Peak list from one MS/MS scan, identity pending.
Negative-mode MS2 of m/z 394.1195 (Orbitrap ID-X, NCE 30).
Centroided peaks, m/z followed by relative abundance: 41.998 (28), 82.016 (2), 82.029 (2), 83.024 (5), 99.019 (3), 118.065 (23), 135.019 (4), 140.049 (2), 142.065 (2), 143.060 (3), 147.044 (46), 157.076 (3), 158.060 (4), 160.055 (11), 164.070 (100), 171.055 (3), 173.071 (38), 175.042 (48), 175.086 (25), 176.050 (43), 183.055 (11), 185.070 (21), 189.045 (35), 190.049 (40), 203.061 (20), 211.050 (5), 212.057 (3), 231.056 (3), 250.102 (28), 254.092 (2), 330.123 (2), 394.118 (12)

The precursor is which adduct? [M-H]-. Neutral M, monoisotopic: 395.1281. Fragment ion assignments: 190.049 C10H8NO3-, 173.071 C10H9N2O-, 164.070 C9H10NO2-. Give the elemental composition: C21H18FN3O4. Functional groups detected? carboxylic acid, amide, benzene ring, aryl fluoride. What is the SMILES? O=C(Cn1nc(-c2ccccc2F)ccc1=O)NC(Cc1ccccc1)C(=O)O.
